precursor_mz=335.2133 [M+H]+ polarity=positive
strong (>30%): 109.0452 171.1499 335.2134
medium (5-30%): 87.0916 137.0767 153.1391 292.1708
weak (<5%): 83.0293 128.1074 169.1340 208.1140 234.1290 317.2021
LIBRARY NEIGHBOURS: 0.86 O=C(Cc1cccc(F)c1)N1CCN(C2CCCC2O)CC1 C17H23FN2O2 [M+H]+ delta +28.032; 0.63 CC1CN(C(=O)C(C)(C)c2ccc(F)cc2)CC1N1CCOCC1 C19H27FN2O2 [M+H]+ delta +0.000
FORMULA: C19H27FN2O2
FRAGMENTS: 292.1708 C17H23FNO2+, 234.1290 C14H17FNO+, 208.1140 C12H15FNO+, 171.1499 C9H19N2O+, 153.1391 C9H17N2+, 137.0767 C9H10F+, 109.0452 C7H6F+, 87.0916 C4H11N2+
DIAGNOSTIC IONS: 109.0452 = fluorobenzyl
NAME: 3-(3-fluorophenyl)-1-[4-(2-hydroxycyclopentyl)piperazin-1-yl]-2-methylpropan-1-one
SMILES: CC(Cc1cccc(F)c1)C(=O)N1CCN(C2CCCC2O)CC1
INSTRUMENT: Bruker timsTOF Pro 2
COLLISION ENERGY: stepped 20/40/60 eV
CCS: 175.6
